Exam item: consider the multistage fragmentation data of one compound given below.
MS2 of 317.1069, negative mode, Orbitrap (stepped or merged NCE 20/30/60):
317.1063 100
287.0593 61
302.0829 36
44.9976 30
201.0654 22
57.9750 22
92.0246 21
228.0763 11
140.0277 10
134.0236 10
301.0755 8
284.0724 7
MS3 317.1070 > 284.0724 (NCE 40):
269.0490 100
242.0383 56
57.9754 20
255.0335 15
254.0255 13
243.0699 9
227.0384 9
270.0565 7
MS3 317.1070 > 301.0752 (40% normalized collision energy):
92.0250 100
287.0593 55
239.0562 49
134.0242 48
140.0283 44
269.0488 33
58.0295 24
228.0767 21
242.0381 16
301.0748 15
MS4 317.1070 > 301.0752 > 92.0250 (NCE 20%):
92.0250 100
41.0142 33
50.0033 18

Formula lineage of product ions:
C15H17N4O2S- -(CH5O)-> C14H12N4OS-
C15H17N4O2S- -(CH4)-> C14H13N4O2S-
{"adduct": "[M-H]-", "formula": "C15H18N4O2S", "smiles": "COc1ccc(NC(C)=O)cc1Nc1nc(SC)ncc1C"}
